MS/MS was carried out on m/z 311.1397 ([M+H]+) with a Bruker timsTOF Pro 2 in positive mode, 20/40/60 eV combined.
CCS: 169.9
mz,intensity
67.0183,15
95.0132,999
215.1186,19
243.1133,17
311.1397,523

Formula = C18H18N2O3
Precursor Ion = C18H19N2O3+
Fragments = 95.0132 C5H3O2+
Groups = amide, benzene ring, piperidine, furan
Smiles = C1CC(c2nc3cccc(C)c3o2)CCN1C(=O)c1ccoc1
